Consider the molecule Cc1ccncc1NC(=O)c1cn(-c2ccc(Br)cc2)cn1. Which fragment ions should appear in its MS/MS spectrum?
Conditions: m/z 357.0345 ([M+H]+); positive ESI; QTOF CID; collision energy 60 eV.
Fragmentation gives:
Product m/z	Height
107.061	29
117.058	100
135.056	83
142.053	31
144.069	72
193.961	25
222.987	34
248.966	42
CCS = 181.2
